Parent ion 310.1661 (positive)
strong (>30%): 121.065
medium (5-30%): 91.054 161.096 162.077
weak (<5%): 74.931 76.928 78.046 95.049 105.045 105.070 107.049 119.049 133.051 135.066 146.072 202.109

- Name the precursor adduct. [M+H-H2O]+
- So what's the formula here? C17H21N5O2
- Identify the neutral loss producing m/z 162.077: C10H12O
- Annotation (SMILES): COc1ccc(CC(C)(O)CNc2ncnc3c2ncn3C)cc1
- MS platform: Orbitrap ID-X
- Which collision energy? NCE 60%
